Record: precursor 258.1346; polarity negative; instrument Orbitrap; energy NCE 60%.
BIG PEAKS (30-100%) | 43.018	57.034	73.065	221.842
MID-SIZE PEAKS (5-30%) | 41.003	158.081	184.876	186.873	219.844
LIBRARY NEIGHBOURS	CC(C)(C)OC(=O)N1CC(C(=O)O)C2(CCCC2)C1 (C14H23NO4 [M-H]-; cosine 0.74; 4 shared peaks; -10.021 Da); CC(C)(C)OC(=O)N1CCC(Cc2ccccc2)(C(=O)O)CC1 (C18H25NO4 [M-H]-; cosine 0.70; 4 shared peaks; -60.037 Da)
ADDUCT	[M-H]-
CANDIDATE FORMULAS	C12H21NO5 (-0.4 ppm), C8H17F4N5 (-0.5 ppm), C13H25NS2 (-3.7 ppm), C13H22FNOS (+4.9 ppm)
FORMULA	C12H21NO5
PRECURSOR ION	C12H20NO5-
SMILES	CC(C)(C)OC(=O)N1CC(C(=O)O)OC(C)(C)C1
